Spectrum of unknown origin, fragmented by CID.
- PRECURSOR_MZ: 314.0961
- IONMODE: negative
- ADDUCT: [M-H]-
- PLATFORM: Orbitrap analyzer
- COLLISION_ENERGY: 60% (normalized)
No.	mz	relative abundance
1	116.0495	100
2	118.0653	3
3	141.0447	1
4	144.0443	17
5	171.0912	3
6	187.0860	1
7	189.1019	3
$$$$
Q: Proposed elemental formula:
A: C16H17N3O2S
Q: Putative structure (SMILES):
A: CCNC(=O)C1Cc2ccccc2N1C(=O)Nc1cccs1
